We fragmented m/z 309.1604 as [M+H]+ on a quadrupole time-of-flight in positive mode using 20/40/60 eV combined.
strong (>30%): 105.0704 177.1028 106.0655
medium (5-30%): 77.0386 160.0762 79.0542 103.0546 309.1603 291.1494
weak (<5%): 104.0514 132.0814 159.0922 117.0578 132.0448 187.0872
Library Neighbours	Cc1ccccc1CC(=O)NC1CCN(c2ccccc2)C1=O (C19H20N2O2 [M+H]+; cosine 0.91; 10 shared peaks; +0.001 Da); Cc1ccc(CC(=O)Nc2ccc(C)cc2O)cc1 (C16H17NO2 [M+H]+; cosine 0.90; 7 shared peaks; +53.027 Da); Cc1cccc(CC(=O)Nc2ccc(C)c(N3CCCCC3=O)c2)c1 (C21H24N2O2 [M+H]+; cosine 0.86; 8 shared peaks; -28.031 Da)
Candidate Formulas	C19H20N2O2 (+2.1 ppm), C9H21FN8OS (-3.8 ppm), C11H24N4O4S (+4.2 ppm), C11H25ClN6S (-6.1 ppm), C12H25FN4S2 (+8.6 ppm); 26 CHNOPSFCl formulas within 10 ppm
Formula	C19H20N2O2
Neutral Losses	H2O (water) to 291.1494
Diagnostic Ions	77.0386 = phenyl
Groups	amide; lactam; benzene ring
Smiles	CC(C(=O)NC1CCN(c2ccccc2)C1=O)c1ccccc1
